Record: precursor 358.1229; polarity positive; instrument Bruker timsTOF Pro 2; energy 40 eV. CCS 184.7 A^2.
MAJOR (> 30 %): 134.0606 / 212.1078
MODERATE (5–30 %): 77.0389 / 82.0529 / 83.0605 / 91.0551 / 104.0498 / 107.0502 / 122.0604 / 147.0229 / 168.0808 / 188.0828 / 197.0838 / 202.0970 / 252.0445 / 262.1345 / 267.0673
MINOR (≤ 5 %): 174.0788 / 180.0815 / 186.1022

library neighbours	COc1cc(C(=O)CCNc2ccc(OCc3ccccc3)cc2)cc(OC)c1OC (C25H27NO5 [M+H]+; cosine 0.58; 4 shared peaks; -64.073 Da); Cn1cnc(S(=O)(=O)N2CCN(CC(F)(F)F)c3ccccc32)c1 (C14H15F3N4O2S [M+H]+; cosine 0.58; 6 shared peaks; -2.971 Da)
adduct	[M+H]+
candidate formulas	C12H18F3N3O6 (+2.4 ppm), C18H19N3O3S (+2.6 ppm), C12H22Cl2FN5O2 (+6.1 ppm); 86 CHNOPSFCl formulas within 10 ppm
formula	C18H19N3O3S
fragments	212.1078 C14H14NO+, 197.0838 C13H11NO+, 134.0606 C8H8NO+, 122.0604 C7H8NO+, 83.0605 C4H7N2+
diagnostic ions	91.0551 = benzyl/tropylium, 77.0389 = phenyl
name	N-benzyl-N-(4-methoxyphenyl)-1-methyl-1H-pyrazole-4-sulfonamide
smiles	COc1ccc(N(Cc2ccccc2)S(=O)(=O)c2cnn(C)c2)cc1
